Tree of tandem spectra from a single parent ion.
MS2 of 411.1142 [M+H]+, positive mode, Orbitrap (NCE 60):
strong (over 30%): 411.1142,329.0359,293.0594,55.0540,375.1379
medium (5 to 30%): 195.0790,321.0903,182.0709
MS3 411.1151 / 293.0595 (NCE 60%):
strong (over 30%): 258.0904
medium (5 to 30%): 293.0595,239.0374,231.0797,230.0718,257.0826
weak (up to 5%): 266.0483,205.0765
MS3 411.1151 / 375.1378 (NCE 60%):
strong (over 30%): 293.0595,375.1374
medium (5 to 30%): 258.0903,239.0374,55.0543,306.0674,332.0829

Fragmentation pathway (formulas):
C22H21Cl2N4+, minus C6H11Cl gives C16H10ClN4+
C22H21Cl2N4+, minus ClH gives C22H20ClN4+
FORMULA	C22H20Cl2N4
SMILES	Clc1ccc(Nc2nc3ccccc3c3nc(C4CCCCC4)[nH]c23)cc1Cl
